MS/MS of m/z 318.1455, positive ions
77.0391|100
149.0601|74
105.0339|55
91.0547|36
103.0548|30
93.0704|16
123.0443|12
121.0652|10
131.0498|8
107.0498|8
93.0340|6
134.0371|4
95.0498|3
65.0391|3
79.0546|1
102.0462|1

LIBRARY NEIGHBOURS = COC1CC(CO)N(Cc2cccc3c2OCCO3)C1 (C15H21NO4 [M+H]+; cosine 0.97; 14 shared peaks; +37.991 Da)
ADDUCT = [M+H]+
CANDIDATE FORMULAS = C9H25ClN5O3P (-0.4 ppm), C16H19N3O4 (+2.1 ppm), C16H19F4NO (-6.5 ppm); 41 CHNOPSFCl formulas within 10 ppm
FORMULA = C16H19N3O4
PRECURSOR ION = C16H20N3O4+
FRAGMENTS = 149.0601 C9H9O2+; 105.0339 C7H5O+; 103.0548 C8H7+; 91.0547 C7H7+; 77.0391 C6H5+
SMILES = N(C(=O)N(CC)Cc1cccc2c1OCCO2)c1cc(C)on1
INSTRUMENT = Bruker timsTOF Pro 2
COLLISION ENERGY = 60 eV
CCS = 170.2
